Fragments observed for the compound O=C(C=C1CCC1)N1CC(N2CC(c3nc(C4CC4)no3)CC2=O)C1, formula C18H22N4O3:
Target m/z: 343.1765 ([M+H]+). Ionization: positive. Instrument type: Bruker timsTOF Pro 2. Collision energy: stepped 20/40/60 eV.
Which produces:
strong (>30%): 250.120 343.177 140.072
medium (5-30%): 95.050 249.135 122.061 232.110 94.066
weak (<5%): 96.047 206.094 82.066
Collision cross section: 189.9
